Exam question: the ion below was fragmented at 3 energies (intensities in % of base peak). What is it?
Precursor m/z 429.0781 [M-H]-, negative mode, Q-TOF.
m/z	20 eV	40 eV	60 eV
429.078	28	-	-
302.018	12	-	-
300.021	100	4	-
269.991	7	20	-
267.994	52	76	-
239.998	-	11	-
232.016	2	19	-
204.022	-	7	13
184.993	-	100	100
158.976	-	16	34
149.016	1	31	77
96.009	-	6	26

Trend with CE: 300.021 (C13H12Cl2NO3-) dominant early, 184.993 (C9H7Cl2-) dominant late.
Fragments	300.021 C13H12Cl2NO3-, 267.994 C12H8Cl2NO2-, 239.998 C11H8Cl2NO-, 232.016 C12H7ClNO2-, 204.022 C11H7ClNO-, 184.993 C9H7Cl2-, 158.976 C7H5Cl2-, 149.016 C9H6Cl-
Formula	C22H20Cl2N2O3
Smiles	COC(=O)C(Cc1c[nH]c2ccccc12)NC(=O)C1CC1c1ccc(Cl)cc1Cl
